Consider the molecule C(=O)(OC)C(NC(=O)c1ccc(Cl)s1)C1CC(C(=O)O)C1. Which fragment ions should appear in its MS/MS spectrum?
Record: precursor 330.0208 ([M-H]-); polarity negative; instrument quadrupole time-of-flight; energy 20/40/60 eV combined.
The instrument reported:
intense (over 30%): 116.9576 218.0287 297.9954 330.0216
moderate (5 to 30%): 80.9814 92.9814 160.9467 168.0671 225.9745 254.0054
CCS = 175.3
